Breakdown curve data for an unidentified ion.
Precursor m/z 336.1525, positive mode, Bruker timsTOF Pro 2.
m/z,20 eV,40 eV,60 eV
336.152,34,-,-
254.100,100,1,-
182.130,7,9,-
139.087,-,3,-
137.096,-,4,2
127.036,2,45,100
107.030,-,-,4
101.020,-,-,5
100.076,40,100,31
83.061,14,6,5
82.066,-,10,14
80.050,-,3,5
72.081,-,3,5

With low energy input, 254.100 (C13H14F2NO2+) is the prominent product ion; with high energy input, 127.036 (C7H5F2+) is.
So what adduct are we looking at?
[M+H]+
Fragment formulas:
254.100 C13H14F2NO2+; 127.036 C7H5F2+; 100.076 C5H10NO+; 83.061 C4H7N2+; 82.066 C5H8N+
Elemental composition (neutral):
C17H19F2N3O2
SMILES:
Cn1cc(C2(C)CN(C(=O)Cc3cc(F)ccc3F)CCO2)cn1
Which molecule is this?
2-(2,5-difluorophenyl)-1-[2-methyl-2-(1-methyl-1H-pyrazol-4-yl)morpholin-4-yl]ethan-1-one
